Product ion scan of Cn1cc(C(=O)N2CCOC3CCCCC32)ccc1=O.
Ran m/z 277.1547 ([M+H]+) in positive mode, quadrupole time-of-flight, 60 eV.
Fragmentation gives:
high, >30%: 138.056 [C7H8NO2+],109.053 [C6H7NO+],84.045 [C4H6NO+],108.045 [C6H6NO+],110.061 [C6H8NO+],80.049 [C5H6N+],81.070 [C6H9+],120.045 [C7H6NO+],97.029 [C5H5O2+]
mid, 5-30%: 92.049 [C6H6N+],79.054 [C6H7+],95.013 [C5H3O2+],81.058 [C5H7N+],78.034 [C5H4N+],164.060 [C8H8N2O2+],149.035 [C7H5N2O2+]
CCS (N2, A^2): 170.3
